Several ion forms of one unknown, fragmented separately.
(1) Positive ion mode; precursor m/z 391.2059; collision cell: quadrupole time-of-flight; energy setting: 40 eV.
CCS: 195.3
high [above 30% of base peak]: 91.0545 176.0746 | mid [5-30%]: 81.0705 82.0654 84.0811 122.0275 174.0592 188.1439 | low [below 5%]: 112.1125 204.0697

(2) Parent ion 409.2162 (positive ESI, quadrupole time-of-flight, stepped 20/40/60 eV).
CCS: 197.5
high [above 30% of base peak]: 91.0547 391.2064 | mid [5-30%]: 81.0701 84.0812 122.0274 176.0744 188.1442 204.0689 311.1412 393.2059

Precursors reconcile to 408.2092 from 391.2059 as [M+H-H2O]+, 408.2089 from 409.2162 as [M+H]+.
- what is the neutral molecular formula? C21H32N2O4S
- Assign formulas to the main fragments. from the [M+H-H2O]+ precursor, 188.1439 C13H18N+, 176.0746 C7H14NO2S+, 122.0275 C3H8NO2S+, 91.0545 C7H7+, 84.0811 C5H10N+
- Which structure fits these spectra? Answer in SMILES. CCS(=O)(=O)N1CCC(C(=O)N(Cc2ccccc2)CC2(O)CCCC2)CC1
- Putative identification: N-benzyl-1-(ethanesulfonyl)-N-[(1-hydroxycyclopentyl)methyl]piperidine-4-carboxamide
